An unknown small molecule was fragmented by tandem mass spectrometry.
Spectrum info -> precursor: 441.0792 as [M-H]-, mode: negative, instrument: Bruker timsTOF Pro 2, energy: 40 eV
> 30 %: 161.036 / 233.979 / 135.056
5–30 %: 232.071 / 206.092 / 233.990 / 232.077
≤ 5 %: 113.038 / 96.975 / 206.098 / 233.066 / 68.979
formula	C21H19ClN4O3S
smiles	NC(=O)CCNC(=O)c1cccc(NC(=O)Cc2csc(-c3ccccc3Cl)n2)c1
